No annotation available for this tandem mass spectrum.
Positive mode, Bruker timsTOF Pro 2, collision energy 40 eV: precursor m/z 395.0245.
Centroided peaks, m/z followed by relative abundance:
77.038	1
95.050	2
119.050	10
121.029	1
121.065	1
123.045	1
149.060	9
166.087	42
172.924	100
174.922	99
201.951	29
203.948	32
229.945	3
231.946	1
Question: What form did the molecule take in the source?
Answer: [M+H]+
Question: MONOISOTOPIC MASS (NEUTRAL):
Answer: 394.0164
Question: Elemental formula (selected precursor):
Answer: C16H16BrN2O5+
Question: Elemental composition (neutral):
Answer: C16H15BrN2O5
Question: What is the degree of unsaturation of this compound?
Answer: 10
Question: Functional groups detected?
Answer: amide, benzene ring, furan, aryl bromide
Question: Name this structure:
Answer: 2-[(5-bromofuran-2-yl)formamido]-N-[(2,3-dihydro-1,4-benzodioxin-2-yl)methyl]acetamide
Question: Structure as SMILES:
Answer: O=C(CNC(=O)c1ccc(Br)o1)NCC1COc2ccccc2O1
